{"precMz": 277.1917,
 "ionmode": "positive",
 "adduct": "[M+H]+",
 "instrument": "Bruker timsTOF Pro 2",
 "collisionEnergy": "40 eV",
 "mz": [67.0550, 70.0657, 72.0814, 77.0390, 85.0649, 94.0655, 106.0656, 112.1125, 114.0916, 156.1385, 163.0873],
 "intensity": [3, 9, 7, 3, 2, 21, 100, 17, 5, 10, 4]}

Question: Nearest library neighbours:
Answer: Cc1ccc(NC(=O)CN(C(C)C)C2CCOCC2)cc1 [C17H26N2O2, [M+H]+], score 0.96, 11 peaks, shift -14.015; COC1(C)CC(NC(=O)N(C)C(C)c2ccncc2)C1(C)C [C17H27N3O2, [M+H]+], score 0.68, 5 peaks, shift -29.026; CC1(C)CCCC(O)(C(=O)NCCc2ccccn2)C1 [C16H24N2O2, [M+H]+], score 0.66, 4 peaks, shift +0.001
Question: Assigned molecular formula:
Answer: C16H24N2O2
Question: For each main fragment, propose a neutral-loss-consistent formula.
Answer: 156.1385 C9H18NO+, 112.1125 C7H14N+, 106.0656 C7H8N+, 94.0655 C6H8N+, 70.0657 C4H8N+
Question: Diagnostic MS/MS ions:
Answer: 77.0390 = phenyl
Question: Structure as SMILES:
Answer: CC(C)N(CC(=O)Nc1ccccc1)C1CCOCC1
